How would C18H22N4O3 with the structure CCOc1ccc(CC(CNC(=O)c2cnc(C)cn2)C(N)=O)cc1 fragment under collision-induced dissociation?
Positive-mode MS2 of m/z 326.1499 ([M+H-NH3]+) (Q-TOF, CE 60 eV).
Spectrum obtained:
107.0496 [1000]
105.0703 [331]
77.0391 [232]
93.0450 [222]
79.0545 [153]
133.0650 [143]
103.0548 [105]
115.0550 [48]
Ion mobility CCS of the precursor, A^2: 187.0
